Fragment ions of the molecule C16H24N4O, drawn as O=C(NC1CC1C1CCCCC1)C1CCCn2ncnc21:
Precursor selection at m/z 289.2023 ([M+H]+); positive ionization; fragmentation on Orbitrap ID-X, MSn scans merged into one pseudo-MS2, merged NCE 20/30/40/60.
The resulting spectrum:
  m/z 289.2028 (I=86) "C16H25N4O+"
  m/z 271.1924 (I=7) "C16H23N4+"
  m/z 207.1243 (I=5) "C10H15N4O+"
  m/z 179.0929 (I=53) "C8H11N4O+"
  m/z 167.0928 (I=33) "C7H11N4O+"
  m/z 150.0662 (I=71) "C7H8N3O+"
  m/z 149.0822 (I=9) "C7H9N4+"
  m/z 123.1168 (I=14) "C9H15+"
  m/z 122.0712 (I=100) "C6H8N3+"
  m/z 96.0443 (I=7) "C5H6NO+"
  m/z 94.0399 (I=6) "C4H4N3+"
  m/z 81.0698 (I=38) "C6H9+"
  m/z 79.0541 (I=7) "C6H7+"
  m/z 68.0494 (I=9) "C4H6N+"
  m/z 67.0541 (I=14) "C5H7+"
  m/z 55.0542 (I=6) "C4H7+"
